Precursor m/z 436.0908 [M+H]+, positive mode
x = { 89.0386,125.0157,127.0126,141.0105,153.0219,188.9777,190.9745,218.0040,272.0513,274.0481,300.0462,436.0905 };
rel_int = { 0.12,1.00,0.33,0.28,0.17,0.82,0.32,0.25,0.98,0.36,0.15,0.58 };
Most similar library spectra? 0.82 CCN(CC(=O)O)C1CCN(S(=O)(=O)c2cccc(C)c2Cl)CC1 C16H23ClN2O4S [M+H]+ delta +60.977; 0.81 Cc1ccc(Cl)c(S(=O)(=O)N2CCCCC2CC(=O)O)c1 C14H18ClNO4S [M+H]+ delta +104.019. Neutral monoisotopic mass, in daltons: 435.0820. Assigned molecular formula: C20H19ClFN3O3S. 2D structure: Cc1ccc(S(=O)(=O)N2CCCC(c3nc(-c4ccc(F)cc4)no3)C2)c(Cl)c1. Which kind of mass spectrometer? Bruker timsTOF Pro 2. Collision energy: 20/40/60 eV combined. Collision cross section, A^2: 194.8.
